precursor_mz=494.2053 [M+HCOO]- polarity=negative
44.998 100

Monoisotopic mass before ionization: 449.2063
Formula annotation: C24H27N5O4
SMILES: c1(C(=O)N2CCC(NC(=O)c3ccc(OC)c(OC)c3)CC2)cn(-c2ccccc2C)nn1
Instrument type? Orbitrap ID-X
Collision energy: NCE 60
